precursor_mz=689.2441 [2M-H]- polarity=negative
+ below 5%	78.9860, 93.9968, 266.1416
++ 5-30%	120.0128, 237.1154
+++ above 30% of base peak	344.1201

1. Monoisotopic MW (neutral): 345.1259
2. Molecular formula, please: C16H19N5O2S
3. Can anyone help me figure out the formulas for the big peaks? 237.1154 C14H13N4-, 120.0128 C3H6NO2S-
4. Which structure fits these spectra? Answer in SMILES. CS(=O)(=O)NC1CN(c2nc(-c3cccnc3)nc3c2CCC3)C1
5. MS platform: Bruker timsTOF Pro 2
6. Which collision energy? stepped 20/40/60 eV
7. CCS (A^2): 248.7
